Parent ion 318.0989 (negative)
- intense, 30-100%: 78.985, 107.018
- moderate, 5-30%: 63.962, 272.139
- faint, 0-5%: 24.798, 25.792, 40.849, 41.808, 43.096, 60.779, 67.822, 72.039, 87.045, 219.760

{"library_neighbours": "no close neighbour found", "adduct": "[M-H]-", "neutral_mass": "319.1054", "formula": "C14H19F2NO3S", "precursor_ion": "C14H18F2NO3S-", "smiles": "CCC(NC(=O)CS(=O)(=O)C(C)C)c1cc(F)ccc1F", "instrument": "Bruker timsTOF Pro 2", "collision_energy": "40 eV", "ccs": "178.7"}
